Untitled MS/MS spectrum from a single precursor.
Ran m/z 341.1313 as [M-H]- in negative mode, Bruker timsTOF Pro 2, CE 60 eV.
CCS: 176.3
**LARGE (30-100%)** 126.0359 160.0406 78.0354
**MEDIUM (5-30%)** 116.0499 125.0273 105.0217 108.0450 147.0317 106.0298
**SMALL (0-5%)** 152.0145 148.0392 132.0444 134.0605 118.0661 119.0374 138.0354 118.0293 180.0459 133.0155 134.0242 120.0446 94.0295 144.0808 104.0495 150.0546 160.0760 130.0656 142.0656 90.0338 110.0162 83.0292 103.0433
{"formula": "C19H19FN2O3", "smiles": "CC(=O)N1CC(CCC(=O)Nc2cccc(O)c2F)c2ccccc21"}
